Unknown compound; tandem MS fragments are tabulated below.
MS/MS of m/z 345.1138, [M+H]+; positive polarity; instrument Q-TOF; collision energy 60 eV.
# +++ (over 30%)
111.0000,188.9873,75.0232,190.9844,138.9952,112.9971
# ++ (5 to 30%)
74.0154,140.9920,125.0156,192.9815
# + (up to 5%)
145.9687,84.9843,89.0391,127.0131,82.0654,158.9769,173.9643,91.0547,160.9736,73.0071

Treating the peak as [M+H]+ leaves a neutral of 345.1138 - 1.0073 = 344.1065 Da.
Against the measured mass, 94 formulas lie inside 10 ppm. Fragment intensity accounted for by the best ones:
C12H17FN6O3S -0.5 ppm, 72%
C16H22Cl2N2O2 +2.0 ppm, 76%
C15H22ClN2O3P +2.5 ppm, 78%
C14H18ClFN4O3 +4.0 ppm, 78%
C13H18FN4O4P +4.5 ppm, 77%
Parsimony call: C16H22Cl2N2O2 (+2.0 ppm, RDBE 6) beats C15H22ClN2O3P, which covers the fragments equally but needs more heteroatom kinds.
Consistent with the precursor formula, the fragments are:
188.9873 C8H7Cl2O+, loss of C8H16N2O
145.9687 C6H4Cl2+, loss of C10H19N2O2
138.9952 C7H4ClO+, loss of C9H19ClN2O
125.0156 C7H6Cl+, loss of C9H17ClN2O2; chlorobenzyl
111.0000 C6H4Cl+, loss of C10H19ClN2O2
Each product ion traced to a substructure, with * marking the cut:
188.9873 *Cc1cc(Cl)c(OC)cc1Cl
145.9687 *c1cc(Cl)c(*)cc1Cl
Hence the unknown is CNC(=O)CC1CCN(Cc2cc(Cl)c(OC)cc2Cl)CC1, corresponding to C16H22Cl2N2O2.
